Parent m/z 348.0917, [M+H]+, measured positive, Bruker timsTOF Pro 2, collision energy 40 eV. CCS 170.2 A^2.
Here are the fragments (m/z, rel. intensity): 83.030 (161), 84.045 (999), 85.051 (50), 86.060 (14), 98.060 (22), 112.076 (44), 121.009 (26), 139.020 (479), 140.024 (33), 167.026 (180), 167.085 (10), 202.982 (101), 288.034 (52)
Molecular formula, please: C14H18FNO6S. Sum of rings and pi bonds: 6. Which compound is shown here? 2-fluoro-4-{[3-(2-methoxyethyl)morpholin-4-yl]sulfonyl}benzoic acid. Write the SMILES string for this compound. COCCC1COCCN1S(=O)(=O)c1ccc(C(=O)O)c(F)c1.
